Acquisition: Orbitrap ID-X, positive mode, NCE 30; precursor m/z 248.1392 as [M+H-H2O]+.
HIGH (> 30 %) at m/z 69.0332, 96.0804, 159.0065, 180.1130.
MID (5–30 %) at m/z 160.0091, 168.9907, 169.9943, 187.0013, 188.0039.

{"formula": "C13H19N3O3", "precursor_ion": "C13H18N3O2+", "smiles": "Cc1noc(CC2(O)CCCN(C(=O)C3CC3)C2)n1"}
